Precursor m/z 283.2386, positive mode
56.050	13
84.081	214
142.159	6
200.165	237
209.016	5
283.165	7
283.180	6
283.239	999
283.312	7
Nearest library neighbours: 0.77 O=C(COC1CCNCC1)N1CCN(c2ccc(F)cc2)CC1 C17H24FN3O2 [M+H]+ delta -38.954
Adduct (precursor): [M+H]+
Which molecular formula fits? C16H30N2O2
PRECURSOR_FORMULA: C16H31N2O2+
Determine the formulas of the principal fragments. 200.165 C11H22NO2+; 84.081 C5H10N+
Substructure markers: 84.081 = tetrahydropyridinium (piperidine type)
Please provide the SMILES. CC1(C)CCC(C)(C)N(C(=O)COC2CCNCC2)C1
Which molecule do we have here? 2-(piperidin-4-yloxy)-1-(2,2,5,5-tetramethylpiperidin-1-yl)ethan-1-one
Instrument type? Orbitrap ID-X
Energy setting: NCE 20%
